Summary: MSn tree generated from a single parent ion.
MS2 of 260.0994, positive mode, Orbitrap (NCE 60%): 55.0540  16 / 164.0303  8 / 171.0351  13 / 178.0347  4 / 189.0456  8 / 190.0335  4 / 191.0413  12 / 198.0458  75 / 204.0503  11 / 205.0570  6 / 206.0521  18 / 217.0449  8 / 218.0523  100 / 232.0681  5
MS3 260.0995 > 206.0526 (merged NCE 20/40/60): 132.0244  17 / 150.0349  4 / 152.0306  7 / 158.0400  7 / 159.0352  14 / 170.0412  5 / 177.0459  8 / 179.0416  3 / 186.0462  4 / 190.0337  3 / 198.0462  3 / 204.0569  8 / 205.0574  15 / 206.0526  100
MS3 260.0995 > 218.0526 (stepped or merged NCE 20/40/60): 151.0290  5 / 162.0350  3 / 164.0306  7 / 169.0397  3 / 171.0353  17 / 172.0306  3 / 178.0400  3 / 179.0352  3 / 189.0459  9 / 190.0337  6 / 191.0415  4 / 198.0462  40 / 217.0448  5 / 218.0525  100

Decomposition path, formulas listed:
C14H12F2N3+ -(C4H6)-> C10H6F2N3+
C14H12F2N3+ -(C3H6)-> C11H6F2N3+
PRECURSOR_TYPE: [M+H]+. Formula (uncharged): C14H11F2N3. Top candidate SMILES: N#Cc1cnc2c(F)cc(F)cc2c1N1CCCC1. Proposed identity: 6,8-difluoro-4-(pyrrolidin-1-yl)quinoline-3-carbonitrile.
